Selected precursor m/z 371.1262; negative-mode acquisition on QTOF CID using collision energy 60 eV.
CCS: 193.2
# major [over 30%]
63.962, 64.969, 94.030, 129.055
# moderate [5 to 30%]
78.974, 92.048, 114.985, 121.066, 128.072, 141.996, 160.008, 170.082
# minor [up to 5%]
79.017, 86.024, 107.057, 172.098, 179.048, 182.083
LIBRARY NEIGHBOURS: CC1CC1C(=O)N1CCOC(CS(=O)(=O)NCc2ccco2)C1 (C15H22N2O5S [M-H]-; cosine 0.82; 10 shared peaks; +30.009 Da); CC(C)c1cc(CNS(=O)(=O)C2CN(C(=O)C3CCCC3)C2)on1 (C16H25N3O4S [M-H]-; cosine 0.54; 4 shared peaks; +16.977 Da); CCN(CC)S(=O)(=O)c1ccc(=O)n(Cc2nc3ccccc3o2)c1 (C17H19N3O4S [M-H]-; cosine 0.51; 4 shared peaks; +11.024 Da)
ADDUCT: [M-H]-
NEUTRAL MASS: 372.1355
FORMULA: C16H24N2O6S
FRAGMENTS: 129.055 C6H9O3-, 64.969 HO2S-, 63.962 O2S-
SMILES: O=C(C1CCOCC1)N1CCOC(CS(=O)(=O)NCc2ccco2)C1
